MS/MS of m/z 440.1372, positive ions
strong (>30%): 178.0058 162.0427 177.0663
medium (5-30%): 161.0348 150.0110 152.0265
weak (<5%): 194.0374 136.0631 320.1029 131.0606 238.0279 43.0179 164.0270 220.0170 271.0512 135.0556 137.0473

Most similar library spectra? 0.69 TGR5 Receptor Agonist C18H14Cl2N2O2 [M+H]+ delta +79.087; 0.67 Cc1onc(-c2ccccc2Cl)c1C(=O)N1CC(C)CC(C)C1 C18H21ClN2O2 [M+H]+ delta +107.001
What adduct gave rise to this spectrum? [M+H]+
Formulas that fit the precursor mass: C23H22ClN3O4 (+0.1 ppm), C15H24Cl2FN7O3 (-0.6 ppm), C14H15F6N9O (-1.0 ppm), C18H31Cl2N3OS2 (+3.1 ppm); 112 CHNOPSFCl formulas within 5 ppm
From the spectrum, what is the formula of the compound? C23H22ClN3O4
Parent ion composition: C23H23ClN3O4+
Formula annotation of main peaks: 178.0058 C9H5ClNO+, 177.0663 C9H9N2O2+, 161.0348 C8H5N2O2+
Moieties: amide; lactam; benzene ring; aryl chloride
Best-matching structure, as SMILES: Cc1onc(-c2ccccc2Cl)c1C(=O)Nc1ccc2c(c1)OCC(C)(C)C(=O)N2C
MS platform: Orbitrap ID-X
Which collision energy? 60% (normalized)
